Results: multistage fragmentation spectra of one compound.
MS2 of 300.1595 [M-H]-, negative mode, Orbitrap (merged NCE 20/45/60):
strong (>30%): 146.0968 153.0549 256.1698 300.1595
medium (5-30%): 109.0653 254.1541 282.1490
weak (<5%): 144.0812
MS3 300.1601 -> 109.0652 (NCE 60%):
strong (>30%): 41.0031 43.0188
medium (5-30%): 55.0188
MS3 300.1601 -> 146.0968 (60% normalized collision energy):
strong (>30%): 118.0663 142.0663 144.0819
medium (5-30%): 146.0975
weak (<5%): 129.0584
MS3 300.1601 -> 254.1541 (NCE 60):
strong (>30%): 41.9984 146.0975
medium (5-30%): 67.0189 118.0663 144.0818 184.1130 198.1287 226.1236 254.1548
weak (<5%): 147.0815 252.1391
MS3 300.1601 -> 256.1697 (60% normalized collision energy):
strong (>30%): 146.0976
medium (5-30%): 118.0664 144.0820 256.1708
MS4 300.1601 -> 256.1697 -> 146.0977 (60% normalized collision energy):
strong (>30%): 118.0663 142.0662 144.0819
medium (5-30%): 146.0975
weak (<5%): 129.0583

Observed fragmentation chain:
C18H22NO3- -(C11H13NO2)-> C7H9O-
C18H22NO3- -(C8H10O3)-> C10H12N-
C18H22NO3- -(CH2O2)-> C17H20NO-
C18H22NO3- -(CO2)-> C17H22NO- -(C7H10O)-> C10H12N-
So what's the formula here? C18H23NO3
Which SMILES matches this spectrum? O=C(O)C1CCCCC1C(=O)Nc1ccc2c(c1)CCCC2
